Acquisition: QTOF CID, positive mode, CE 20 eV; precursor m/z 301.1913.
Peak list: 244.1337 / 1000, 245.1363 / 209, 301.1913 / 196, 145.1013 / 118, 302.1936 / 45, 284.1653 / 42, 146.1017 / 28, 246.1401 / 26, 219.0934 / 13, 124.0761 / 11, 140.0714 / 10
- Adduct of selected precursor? [M+H]+
- Chemical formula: C18H24N2O2
- Structure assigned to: 5,5-dimethyl-4-(2-methyl-2-phenylpyrrolidine-1-carbonyl)pyrrolidin-2-one
- Propose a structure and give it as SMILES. CC1(C)NC(=O)CC1C(=O)N1CCCC1(C)c1ccccc1
